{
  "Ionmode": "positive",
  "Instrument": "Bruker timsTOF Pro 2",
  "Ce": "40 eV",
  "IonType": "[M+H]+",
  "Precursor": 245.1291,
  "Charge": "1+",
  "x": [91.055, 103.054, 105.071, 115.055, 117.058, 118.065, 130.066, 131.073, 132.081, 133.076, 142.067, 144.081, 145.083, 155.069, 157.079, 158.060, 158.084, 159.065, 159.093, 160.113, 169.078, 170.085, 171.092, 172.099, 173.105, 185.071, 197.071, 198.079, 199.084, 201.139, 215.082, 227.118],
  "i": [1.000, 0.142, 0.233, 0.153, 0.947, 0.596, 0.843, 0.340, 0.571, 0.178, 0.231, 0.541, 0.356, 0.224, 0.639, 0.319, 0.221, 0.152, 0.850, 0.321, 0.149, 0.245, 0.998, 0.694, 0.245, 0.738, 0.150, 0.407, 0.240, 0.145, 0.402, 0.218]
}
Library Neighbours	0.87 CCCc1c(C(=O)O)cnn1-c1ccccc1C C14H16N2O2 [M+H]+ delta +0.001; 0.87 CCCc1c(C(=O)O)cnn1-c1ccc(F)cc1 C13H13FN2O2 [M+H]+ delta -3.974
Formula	C14H16N2O2
Fragments	171.092 C11H11N2+; 159.093 C10H11N2+; 91.055 C7H7+
Smiles	CCCc1c(C(=O)O)cnn1-c1ccc(C)cc1
Name	1-(4-methylphenyl)-5-propyl-1H-pyrazole-4-carboxylic acid
